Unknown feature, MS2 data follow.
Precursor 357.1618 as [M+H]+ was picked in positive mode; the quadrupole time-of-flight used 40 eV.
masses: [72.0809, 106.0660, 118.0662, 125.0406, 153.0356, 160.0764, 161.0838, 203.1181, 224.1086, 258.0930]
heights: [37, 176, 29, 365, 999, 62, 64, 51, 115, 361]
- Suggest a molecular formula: C20H21FN2O3
- Structure, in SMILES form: CCN(Cc1ccc(C(=O)O)cc1F)C1CCN(c2ccccc2)C1=O
